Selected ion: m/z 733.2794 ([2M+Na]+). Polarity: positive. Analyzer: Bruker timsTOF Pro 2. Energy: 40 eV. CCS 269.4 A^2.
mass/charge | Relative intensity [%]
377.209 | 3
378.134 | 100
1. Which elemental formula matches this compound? C17H25NO5S
